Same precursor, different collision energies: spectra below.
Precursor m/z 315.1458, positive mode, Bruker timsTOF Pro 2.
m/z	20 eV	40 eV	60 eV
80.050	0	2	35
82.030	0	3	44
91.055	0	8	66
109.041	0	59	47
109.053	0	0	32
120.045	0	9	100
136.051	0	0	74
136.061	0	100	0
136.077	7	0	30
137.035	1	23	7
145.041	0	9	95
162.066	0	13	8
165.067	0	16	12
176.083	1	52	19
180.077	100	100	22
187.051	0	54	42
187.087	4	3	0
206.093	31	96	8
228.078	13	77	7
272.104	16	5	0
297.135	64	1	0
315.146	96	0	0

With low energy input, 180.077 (C8H10N3O2+) is the prominent product ion; with high energy input, 120.045 (C7H6NO+) is.
So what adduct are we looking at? [M+H]+. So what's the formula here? C16H18N4O3. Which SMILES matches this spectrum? COc1cc(C(=O)N2CCN(c3ccccc3O)CC2)ncn1.
